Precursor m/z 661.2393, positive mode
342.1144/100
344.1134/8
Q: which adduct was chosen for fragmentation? [2M+Na]+. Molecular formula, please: C17H21NO3S. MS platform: Bruker timsTOF Pro 2. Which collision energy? 40 eV. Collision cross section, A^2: 254.2.
